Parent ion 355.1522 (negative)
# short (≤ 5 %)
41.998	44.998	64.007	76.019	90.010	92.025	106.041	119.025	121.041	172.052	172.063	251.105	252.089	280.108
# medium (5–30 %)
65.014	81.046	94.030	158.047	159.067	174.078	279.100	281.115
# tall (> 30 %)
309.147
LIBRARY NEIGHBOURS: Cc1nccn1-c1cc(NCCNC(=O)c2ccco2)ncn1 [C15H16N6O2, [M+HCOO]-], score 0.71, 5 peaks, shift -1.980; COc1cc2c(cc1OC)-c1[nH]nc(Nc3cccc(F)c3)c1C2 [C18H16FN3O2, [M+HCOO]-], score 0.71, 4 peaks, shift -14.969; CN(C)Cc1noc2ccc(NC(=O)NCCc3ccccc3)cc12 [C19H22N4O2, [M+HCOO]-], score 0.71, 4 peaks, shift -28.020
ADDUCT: [M+HCOO]-
CANDIDATE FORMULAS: C16H18N6O (-0.7 ppm), C16H26N2S2 (+0.8 ppm), C15H28ClFOS (+2.1 ppm), C14H28FO2PS (+2.7 ppm), C13H27FN2OS2 (-2.9 ppm); 16 CHNOPSFCl formulas within 5 ppm
FORMULA: C16H18N6O
FRAGMENTS: 309.147 C16H17N6O-; 281.115 C14H13N6O-; 279.100 C14H11N6O-; 174.078 C8H8N5-; 159.067 C8H7N4-; 158.047 C7H4N5-; 94.030 C5H4NO-; 81.046 C4H5N2-
SMILES: CCOc1ccc(CNc2cc(-n3ccnc3C)ncn2)cn1
NAME: N-[(6-ethoxypyridin-3-yl)methyl]-6-(2-methyl-1H-imidazol-1-yl)pyrimidin-4-amine
INSTRUMENT: Orbitrap ID-X, MSn scans merged into one pseudo-MS2
COLLISION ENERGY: stepped or merged NCE 15/20/40/60
